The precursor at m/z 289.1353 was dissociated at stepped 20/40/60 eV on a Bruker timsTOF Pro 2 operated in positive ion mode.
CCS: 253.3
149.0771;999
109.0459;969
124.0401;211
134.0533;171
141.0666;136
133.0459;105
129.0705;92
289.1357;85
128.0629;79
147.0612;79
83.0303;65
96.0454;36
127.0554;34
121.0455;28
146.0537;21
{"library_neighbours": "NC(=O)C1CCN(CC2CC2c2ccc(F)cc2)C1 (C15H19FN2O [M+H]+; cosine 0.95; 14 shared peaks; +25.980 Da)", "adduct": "[M+H]+", "formula": "C16H17FN2O2", "precursor_ion": "C16H18FN2O2+", "diagnostic_ions": "109.0459 = fluorobenzyl", "rdbe": "9", "smiles": "CCc1nc(C(=O)NC2CC(c3ccccc3F)C2)co1"}
